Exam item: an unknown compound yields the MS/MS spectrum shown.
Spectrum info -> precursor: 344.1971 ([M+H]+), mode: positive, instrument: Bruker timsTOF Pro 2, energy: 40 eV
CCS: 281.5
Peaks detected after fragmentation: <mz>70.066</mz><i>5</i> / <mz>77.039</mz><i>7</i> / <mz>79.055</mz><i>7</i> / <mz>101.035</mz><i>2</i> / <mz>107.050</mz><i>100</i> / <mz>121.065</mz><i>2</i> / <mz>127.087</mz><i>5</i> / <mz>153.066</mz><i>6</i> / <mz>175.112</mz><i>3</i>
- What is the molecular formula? C19H25N3O3
- Please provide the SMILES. c1ccc(CNC(=O)N2CC(=O)N(C3CC3)C2)c(OC2CCCC2)c1
- Can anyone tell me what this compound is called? N-{[2-(cyclopentyloxy)phenyl]methyl}-3-cyclopropyl-4-oxoimidazolidine-1-carboxamide
